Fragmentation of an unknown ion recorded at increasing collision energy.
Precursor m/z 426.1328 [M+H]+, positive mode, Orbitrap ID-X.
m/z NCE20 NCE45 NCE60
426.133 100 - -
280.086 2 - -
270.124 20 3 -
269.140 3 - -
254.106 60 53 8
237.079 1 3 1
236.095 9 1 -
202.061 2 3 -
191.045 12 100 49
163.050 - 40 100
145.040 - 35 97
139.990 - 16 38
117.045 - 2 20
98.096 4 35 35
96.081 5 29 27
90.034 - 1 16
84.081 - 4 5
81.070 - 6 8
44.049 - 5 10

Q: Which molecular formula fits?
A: C21H20ClN5O3
Q: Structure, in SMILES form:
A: Clc1cnccc1C(=O)NCC1CCCN(C(=O)c2n[nH]c3ccccc3c2=O)C1
